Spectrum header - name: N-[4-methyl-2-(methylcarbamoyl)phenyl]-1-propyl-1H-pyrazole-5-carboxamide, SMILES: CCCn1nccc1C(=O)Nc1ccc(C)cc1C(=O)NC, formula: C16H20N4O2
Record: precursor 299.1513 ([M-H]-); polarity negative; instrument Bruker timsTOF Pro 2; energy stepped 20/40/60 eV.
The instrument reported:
| m/z | rel. int. |
|---|---|
| 189.0671 | 100 |
| 299.1518 | 89 |
| 281.1417 | 19 |
| 82.0670 | 10 |
| 67.0310 | 10 |
| 132.0455 | 7 |
| 239.0936 | 3 |
| 109.0775 | 2 |
CCS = 175.1
